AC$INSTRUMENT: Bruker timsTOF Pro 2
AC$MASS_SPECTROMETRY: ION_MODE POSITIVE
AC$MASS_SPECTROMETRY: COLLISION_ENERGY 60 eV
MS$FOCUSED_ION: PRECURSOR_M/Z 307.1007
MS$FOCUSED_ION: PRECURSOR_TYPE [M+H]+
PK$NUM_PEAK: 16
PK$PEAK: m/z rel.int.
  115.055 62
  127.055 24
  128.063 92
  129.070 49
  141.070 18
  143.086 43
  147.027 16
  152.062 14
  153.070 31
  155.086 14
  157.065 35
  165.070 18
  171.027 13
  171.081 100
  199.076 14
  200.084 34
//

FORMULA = C16H18O4S
SMILES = O=c1cc(CSCC(O)CO)c2cc3c(cc2o1)CCC3
